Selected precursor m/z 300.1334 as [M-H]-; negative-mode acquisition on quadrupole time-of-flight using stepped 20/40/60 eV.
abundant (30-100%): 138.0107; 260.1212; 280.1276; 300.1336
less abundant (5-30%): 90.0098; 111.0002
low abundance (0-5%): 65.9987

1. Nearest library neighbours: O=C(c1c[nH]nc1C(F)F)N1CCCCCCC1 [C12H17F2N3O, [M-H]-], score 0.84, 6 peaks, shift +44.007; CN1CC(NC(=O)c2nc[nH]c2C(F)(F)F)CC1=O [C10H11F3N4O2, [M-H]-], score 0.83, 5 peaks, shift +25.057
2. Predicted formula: C14H18F3N3O
3. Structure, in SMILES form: O=C(Nc1c[nH]nc1C(F)(F)F)C1CC1C1CCCCC1
4. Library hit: 2-cyclohexyl-N-[3-(trifluoromethyl)-1H-pyrazol-4-yl]cyclopropane-1-carboxamide
